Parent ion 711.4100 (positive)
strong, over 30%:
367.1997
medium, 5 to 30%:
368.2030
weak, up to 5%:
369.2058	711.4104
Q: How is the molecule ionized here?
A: [2M+Na]+
Q: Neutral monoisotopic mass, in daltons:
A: 344.2100
Q: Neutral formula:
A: C20H28N2O3
Q: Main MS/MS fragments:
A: 367.1997 C20H28N2NaO3+
Q: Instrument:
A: Bruker timsTOF Pro 2
Q: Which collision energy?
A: 20 eV
Q: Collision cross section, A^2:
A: 270.9
